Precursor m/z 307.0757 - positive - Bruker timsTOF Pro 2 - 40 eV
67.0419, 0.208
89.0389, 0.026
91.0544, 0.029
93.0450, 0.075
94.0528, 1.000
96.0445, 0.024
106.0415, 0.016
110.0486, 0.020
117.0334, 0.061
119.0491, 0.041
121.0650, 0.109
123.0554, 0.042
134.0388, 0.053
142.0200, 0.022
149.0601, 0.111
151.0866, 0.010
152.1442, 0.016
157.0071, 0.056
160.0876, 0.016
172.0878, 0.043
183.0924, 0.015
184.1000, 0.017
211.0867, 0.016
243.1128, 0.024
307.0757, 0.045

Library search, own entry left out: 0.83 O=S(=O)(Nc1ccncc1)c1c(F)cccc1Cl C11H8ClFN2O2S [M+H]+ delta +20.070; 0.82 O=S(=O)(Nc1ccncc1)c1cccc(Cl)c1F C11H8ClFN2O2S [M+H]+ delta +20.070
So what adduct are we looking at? [M+H]+
Formulas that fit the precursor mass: C11H21ClF2OS2 (-2.0 ppm), C12H19O5PS (-2.1 ppm), C14H14N2O4S (+3.3 ppm), C11H18N2O4S2 (-7.8 ppm), C18H6N6 (+9.9 ppm); 72 CHNOPSFCl formulas within 10 ppm
Determine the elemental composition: C14H14N2O4S
Q: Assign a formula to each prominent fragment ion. 149.0601 C9H9O2+; 121.0650 C8H9O+; 117.0334 C8H5O+; 94.0528 C5H6N2+; 93.0450 C5H5N2+
Total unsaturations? 9
Structure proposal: COC(=O)c1ccc(S(=O)(=O)Nc2ccncc2)c(C)c1
